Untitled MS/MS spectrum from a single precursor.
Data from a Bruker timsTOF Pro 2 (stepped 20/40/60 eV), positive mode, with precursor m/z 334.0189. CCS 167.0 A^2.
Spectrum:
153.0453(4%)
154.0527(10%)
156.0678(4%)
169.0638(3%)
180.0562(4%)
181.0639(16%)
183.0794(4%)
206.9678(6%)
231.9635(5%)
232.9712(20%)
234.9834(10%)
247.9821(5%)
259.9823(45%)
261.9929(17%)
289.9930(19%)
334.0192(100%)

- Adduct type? [M+H]+
- Calculate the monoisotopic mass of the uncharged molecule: 333.0113
- What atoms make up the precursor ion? C14H13BrN3O2+
- Fragment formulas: 289.9930 C12H9BrN3O+; 259.9823 C11H7BrN3+; 247.9821 C10H7BrN3+; 232.9712 C10H6BrN2+; 231.9635 C10H5BrN2+; 206.9678 C9H6BrN+; 180.0562 C11H6N3+; 154.0527 C10H6N2+
- formula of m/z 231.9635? C10H5BrN2+
- Annotated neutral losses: C3H6O2 (C3H6O2 (methyl acetate or propionic acid)) to 259.9823
- What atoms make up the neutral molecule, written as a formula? C14H12BrN3O2
- Unsaturation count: 10
- Functional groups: alcohol; aniline nitrogen; nitrile; benzene ring; pyridine; pyrrolidine; aryl bromide
- Best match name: 8-bromo-4-(3,4-dihydroxypyrrolidin-1-yl)quinoline-3-carbonitrile
- SMILES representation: N#Cc1cnc2c(Br)cccc2c1N1CC(O)C(O)C1
